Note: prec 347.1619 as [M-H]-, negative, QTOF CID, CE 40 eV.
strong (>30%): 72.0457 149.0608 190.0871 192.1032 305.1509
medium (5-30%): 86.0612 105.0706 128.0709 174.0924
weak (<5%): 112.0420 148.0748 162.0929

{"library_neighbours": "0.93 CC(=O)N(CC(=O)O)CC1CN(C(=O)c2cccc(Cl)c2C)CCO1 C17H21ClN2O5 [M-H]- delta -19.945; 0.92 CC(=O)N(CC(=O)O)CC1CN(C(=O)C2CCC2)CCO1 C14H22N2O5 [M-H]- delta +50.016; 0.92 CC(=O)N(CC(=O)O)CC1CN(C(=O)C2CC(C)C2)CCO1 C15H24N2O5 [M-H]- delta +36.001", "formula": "C18H24N2O5", "precursor_ion": "C18H23N2O5-", "smiles": "CCc1ccccc1C(=O)N1CCOC(CN(CC(=O)O)C(C)=O)C1"}
